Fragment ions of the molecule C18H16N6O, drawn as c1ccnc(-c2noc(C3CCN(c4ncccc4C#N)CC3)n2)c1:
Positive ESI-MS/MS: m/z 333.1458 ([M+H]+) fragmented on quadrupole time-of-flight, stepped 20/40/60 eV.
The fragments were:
mz,intensity,formula
78.0340,8,C5H4N+
80.0498,4,C5H6N+
103.0295,9,C6H3N2+
105.0449,12,C6H5N2+
107.0608,3,C6H7N2+
120.0560,8,C6H6N3+
130.0422,2,C7H4N3+
132.0561,43,C7H6N3+
144.0594,3,
157.0765,2,C10H9N2+
158.0717,16,C9H8N3+
159.0800,3,
168.0683,5,C11H8N2+
169.0743,8,
183.0793,5,
184.0873,17,C11H10N3+
186.1030,16,C11H12N3+
196.0869,3,C12H10N3+
214.0982,4,C12H12N3O+
333.1466,100,C18H17N6O+
CCS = 173.3
